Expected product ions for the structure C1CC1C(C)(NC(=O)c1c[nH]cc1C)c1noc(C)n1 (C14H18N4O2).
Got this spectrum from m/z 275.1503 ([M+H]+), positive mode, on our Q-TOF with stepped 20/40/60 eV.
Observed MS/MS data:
High, over 30%: 108.0451
Mid, 5 to 30%: 80.0499 82.0656 92.0497 109.0766 125.0719 151.0869
Low, up to 5%: 275.1487
Collision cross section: 161.5
